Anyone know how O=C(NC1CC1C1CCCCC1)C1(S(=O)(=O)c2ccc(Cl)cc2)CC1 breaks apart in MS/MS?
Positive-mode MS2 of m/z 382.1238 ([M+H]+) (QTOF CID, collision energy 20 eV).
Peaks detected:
mz;relative abundance
81.070;107
123.118;177
138.995;114
151.032;20
242.988;999
260.015;181
261.002;84
272.014;343
300.046;41
382.125;247
